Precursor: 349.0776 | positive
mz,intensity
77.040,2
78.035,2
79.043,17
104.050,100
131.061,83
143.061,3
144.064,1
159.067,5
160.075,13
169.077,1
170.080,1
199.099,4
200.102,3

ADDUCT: [M+H]+
CANDIDATE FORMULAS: C10H16F4N4OS2 (+0.5 ppm), C15H13FN4O3S (+3.1 ppm), C23H12N2S (-5.2 ppm), C12H19F3O4S2 (+7.6 ppm); 115 CHNOPSFCl formulas within 10 ppm
FORMULA: C15H13FN4O3S
SMILES: N(c1cc(-c2ccncc2)n[nH]1)S(=O)(=O)c1ccc(OC)c(F)c1
INSTRUMENT: Bruker timsTOF Pro 2
COLLISION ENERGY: 60 eV
CCS: 185.8
